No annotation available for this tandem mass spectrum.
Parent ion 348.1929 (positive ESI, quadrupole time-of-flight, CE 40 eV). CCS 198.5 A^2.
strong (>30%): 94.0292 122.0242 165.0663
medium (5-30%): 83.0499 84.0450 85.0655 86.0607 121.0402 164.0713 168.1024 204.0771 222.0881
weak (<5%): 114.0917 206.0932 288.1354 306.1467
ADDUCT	[M+H]+
FRAGMENTS	168.1024 C9H14NO2+; 165.0663 C8H9N2O2+; 122.0242 C6H4NO2+; 94.0292 C5H4NO+; 84.0450 C4H6NO+
FORMULA	C18H25N3O4
GROUPS	amide; lactam; pyridine
SMILES	C1(=O)C(NC(=O)c2cncc(OC(C)C)c2)CCN1C1CCOCC1
NAME	N-[1-(oxan-4-yl)-2-oxopyrrolidin-3-yl]-5-(propan-2-yloxy)pyridine-3-carboxamide
